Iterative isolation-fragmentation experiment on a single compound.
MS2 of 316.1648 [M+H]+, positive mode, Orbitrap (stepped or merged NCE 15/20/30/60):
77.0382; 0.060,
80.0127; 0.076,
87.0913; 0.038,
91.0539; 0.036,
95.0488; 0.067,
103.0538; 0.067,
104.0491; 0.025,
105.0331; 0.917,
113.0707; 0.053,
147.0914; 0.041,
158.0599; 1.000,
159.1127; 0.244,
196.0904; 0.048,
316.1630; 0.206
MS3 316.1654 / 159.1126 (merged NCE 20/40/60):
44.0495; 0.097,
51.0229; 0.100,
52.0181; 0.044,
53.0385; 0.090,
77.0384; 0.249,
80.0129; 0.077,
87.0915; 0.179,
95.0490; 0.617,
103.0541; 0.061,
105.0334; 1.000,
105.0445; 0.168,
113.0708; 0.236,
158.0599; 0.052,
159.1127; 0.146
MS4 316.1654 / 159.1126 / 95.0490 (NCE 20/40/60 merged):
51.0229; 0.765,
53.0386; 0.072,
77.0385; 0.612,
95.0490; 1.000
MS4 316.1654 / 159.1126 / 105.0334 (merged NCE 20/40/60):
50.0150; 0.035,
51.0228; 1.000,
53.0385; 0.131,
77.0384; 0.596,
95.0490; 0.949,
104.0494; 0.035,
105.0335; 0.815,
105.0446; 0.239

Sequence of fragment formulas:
C17H22N3O3+, minus C10H7NO gives C7H15N2O2+, minus H10N2O gives C7H5O+
Identify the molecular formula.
C17H21N3O3
Q: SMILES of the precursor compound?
CCOC(=O)N1CCN(Cc2cnoc2-c2ccccc2)CC1
Compound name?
ETHYL 4-[(5-PHENYL-1,2-OXAZOL-4-YL)METHYL]PIPERAZINE-1-CARBOXYLATE
